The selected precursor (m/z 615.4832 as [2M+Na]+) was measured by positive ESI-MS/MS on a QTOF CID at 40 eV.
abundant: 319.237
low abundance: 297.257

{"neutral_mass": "296.2464", "formula": "C17H32N2O2"}
